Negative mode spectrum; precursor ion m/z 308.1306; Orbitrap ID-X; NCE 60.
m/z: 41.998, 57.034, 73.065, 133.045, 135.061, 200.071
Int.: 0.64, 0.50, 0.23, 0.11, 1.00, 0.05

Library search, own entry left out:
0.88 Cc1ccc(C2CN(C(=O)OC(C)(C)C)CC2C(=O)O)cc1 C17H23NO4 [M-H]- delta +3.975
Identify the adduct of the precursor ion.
[M-H]-
Formula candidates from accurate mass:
C16H20FNO4 (+0.8 ppm), C10H24N5O2PS (-3.1 ppm), C19H19NO3 (+4.5 ppm); 15 CHNOPSFCl formulas within 5 ppm
Which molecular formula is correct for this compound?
C16H20FNO4
Chemical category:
Organoheterocyclic compounds > Pyrrolidines > Phenylpyrrolidines
Assigned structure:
C(C)(C)(C)OC(=O)N1CC(C(=O)O)C(c2cccc(F)c2)C1
